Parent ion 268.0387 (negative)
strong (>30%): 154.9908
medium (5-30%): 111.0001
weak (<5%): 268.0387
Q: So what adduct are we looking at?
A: [M-H]-
Q: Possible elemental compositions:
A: C13H7F4NO (-1.5 ppm), C12H12ClNO4 (+1.8 ppm), C11H12NO5P (+2.5 ppm), C8H10F3N3O2S (+5.2 ppm), C9H9FN5O2P (-6.7 ppm); 34 CHNOPSFCl formulas within 10 ppm
Q: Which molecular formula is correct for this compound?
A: C12H12ClNO4
Q: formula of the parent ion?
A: C12H11ClNO4-
Q: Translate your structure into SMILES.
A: C1CN(C(=O)c2cccc(Cl)c2)C(C(=O)O)CO1
Q: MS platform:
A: Bruker timsTOF Pro 2
Q: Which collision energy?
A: stepped 20/40/60 eV
Q: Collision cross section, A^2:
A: 160.7
